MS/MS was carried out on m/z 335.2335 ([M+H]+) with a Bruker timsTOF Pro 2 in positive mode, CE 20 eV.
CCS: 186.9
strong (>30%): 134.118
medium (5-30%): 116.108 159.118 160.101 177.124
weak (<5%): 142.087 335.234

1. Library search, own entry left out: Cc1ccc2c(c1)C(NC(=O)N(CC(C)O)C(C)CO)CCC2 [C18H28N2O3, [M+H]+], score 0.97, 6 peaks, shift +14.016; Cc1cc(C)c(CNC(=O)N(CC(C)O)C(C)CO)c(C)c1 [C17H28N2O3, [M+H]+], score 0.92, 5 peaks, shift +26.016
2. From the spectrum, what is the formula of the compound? C19H30N2O3
3. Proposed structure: CC(O)CN(C(=O)NC1CCc2ccc(C(C)C)cc21)C(C)CO
4. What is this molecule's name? 3-(1-hydroxypropan-2-yl)-3-(2-hydroxypropyl)-1-[6-(propan-2-yl)-2,3-dihydro-1H-inden-1-yl]urea
